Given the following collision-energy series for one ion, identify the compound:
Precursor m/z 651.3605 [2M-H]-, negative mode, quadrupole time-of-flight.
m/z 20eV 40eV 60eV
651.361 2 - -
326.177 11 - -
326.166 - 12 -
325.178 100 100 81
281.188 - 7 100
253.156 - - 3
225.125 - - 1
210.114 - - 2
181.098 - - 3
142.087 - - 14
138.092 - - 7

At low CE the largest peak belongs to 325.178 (C16H25N2O5-); by high CE, 281.188 (C15H25N2O3-) is largest.
MolecularFormula: C16H26N2O5
What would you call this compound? 3-methyl-2-[3-(4-methyloxane-4-amido)-2-oxopyrrolidin-1-yl]butanoic acid
Top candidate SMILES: CC1(C(=O)NC2CCN(C(C(=O)O)C(C)C)C2=O)CCOCC1
